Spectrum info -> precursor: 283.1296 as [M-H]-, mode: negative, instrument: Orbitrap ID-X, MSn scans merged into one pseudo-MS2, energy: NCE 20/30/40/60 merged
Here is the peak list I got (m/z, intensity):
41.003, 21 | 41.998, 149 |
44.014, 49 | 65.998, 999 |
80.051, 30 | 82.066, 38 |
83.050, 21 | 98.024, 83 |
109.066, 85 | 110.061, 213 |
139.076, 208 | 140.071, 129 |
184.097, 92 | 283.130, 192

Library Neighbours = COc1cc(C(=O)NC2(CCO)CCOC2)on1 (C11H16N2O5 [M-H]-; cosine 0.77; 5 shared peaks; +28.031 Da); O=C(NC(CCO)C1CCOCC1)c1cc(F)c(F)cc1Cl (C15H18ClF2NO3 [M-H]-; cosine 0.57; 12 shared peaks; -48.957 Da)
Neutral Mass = 284.1372
Candidate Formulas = C11H22F2N2O2S (-0.5 ppm), C13H20N2O5 (-1.2 ppm), C9H16F4N6 (-1.3 ppm), C8H21ClN6O3 (+1.8 ppm); 11 CHNOPSFCl formulas within 5 ppm
Formula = C13H20N2O5
Groups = amide, alcohol, methoxy
Smiles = COc1cc(C(=O)NC(CCO)C2CCOCC2)on1
